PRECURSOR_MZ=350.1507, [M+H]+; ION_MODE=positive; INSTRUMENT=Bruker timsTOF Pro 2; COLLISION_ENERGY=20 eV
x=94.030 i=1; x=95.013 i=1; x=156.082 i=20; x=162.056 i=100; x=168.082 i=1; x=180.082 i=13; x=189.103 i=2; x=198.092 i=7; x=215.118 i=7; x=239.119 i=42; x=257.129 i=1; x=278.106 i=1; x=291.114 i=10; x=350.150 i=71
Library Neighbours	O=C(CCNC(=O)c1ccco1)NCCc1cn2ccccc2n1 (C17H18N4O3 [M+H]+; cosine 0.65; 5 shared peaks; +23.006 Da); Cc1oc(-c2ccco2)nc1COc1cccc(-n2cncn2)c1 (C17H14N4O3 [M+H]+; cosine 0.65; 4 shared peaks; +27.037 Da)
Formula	C20H19N3O3
Fragments	239.119 C15H15N2O+, 162.056 C9H8NO2+, 156.082 C11H10N+
Rdbe	13
Smiles	C#Cc1cccc(N(CC(=O)NC)Cc2nc(-c3ccco3)oc2C)c1
Name	2-[(3-ethynylphenyl)({[2-(furan-2-yl)-5-methyl-1,3-oxazol-4-yl]methyl})amino]-N-methylacetamide
